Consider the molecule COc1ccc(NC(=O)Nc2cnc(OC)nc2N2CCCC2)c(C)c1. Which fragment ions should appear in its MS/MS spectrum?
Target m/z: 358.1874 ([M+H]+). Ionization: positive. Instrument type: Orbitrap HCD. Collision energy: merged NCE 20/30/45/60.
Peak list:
peak(70.065, 2)(C4H8N+) peak(124.051, 2)(C5H6N3O+) peak(150.030, 3)(C6H4N3O2+) peak(151.062, 3)(C6H7N4O+) peak(164.082, 5)(C8H10N3O+) peak(167.057, 5)(C6H7N4O2+) peak(179.057, 20)(C7H7N4O2+) peak(195.124, 3)(C9H15N4O+) peak(221.103, 100)(C10H13N4O2+) peak(358.187, 42)(C18H24N5O3+)
